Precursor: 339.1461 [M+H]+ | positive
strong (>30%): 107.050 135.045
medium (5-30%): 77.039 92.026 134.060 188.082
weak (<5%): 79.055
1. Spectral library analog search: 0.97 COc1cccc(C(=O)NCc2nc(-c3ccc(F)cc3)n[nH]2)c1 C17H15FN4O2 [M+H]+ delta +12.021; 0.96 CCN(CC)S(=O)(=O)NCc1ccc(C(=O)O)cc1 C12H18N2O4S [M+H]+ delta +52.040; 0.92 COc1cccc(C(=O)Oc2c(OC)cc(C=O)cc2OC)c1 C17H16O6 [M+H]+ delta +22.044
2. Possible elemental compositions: C12H24Cl2N6O (-0.1 ppm), C18H18N4O3 (+2.8 ppm), C9H23N8O2PS (-4.2 ppm), C18H21ClF2N2 (+8.0 ppm); 53 CHNOPSFCl formulas within 10 ppm
3. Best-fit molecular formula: C18H18N4O3
4. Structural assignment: COc1ccc(-c2nc(CNC(=O)c3cccc(OC)c3)n[nH]2)cc1
5. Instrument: Bruker timsTOF Pro 2
6. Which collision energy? 40 eV
7. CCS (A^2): 185.9
